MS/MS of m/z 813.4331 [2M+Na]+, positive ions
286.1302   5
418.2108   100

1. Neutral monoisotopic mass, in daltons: 395.2209
2. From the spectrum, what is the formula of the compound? C23H29N3O3
3. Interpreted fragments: 418.2108 C23H29N3NaO3+
4. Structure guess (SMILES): CC(=O)N1CCC(CN(C)C(=O)c2ccoc2CN2c3ccccc3CC2C)C1
5. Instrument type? Bruker timsTOF Pro 2
6. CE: stepped 20/40/60 eV
7. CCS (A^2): 269.9
